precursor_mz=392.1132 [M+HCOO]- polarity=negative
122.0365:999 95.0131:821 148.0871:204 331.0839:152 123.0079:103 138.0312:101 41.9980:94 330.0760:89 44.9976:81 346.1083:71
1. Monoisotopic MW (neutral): 347.1158
2. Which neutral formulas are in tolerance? C21H17NO4 (-2.2 ppm), C10H19F2N3O8 (+2.8 ppm), C12H16F3N7S (+2.9 ppm); 39 CHNOPSFCl formulas within 5 ppm
3. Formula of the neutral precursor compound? C21H17NO4
4. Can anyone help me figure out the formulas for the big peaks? 346.1083 C21H16NO4-; 331.0839 C20H13NO4-; 330.0760 C20H12NO4-; 122.0365 C7H6O2-; 41.9980 CNO-
5. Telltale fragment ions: 41.9980 = cyanate
6. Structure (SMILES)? COc1cc(OC)cc(C(=O)Nc2ccc3c(c2)oc2ccccc23)c1
7. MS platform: Orbitrap ID-X
8. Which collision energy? 60% (normalized)
